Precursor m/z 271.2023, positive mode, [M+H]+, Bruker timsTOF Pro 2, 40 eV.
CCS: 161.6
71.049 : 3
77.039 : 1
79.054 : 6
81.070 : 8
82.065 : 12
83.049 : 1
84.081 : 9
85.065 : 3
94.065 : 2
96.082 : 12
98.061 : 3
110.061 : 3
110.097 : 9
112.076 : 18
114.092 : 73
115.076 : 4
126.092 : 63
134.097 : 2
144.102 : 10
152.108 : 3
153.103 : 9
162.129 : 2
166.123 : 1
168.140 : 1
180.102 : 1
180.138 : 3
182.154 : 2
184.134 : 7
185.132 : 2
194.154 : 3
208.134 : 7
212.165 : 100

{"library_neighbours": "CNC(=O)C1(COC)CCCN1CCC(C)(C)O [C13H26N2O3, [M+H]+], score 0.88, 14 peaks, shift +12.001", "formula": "C14H26N2O3", "smiles": "CNC(=O)C1(COC)CCCN1CCC1(O)CCC1"}
